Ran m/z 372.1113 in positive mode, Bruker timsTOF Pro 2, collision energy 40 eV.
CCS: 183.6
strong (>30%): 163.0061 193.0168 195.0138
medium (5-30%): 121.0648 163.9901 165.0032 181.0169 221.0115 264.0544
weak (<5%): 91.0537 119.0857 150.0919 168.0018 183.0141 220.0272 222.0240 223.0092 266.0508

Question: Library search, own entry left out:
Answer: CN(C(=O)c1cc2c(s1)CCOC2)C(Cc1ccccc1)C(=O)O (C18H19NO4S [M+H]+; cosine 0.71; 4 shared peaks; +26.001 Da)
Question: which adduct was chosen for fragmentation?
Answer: [M+H]+
Question: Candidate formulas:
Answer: C10H20F3NO10 (+0.3 ppm), C19H18ClN3O3 (+1.0 ppm), C14H21ClF3N3OS (-1.5 ppm), C7H18ClF4N9S (+2.6 ppm); 116 CHNOPSFCl formulas within 10 ppm
Question: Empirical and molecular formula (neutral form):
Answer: C19H18ClN3O3
Question: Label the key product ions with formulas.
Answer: 193.0168 C9H6ClN2O+, 181.0169 C8H6ClN2O+, 163.0061 C8H4ClN2+
Question: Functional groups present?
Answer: amide, benzene ring, pyrimidine, aryl chloride
Question: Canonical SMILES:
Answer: c1(=O)c2cc(Cl)ccc2ncn1CC(=O)NCCOc1cccc(C)c1
